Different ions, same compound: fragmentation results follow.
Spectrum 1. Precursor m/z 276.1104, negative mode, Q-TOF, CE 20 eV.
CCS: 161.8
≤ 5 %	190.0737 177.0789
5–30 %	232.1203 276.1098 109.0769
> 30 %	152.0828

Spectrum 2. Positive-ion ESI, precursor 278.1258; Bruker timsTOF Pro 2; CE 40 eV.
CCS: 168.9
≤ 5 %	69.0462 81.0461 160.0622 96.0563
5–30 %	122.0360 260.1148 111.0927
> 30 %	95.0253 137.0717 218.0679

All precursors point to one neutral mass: 277.1177 from 276.1104 as [M-H]-, 277.1185 from 278.1258 as [M+H]+.
FORMULA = C12H15N5O3
FRAGMENTS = from the [M-H]- precursor, 232.1203 C11H14N5O-, 190.0737 C8H8N5O-, 152.0828 C7H10N3O-, 109.0769 C6H9N2-
SMILES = CCCn1cc(C(=O)Nc2ccn(CC(=O)O)n2)cn1
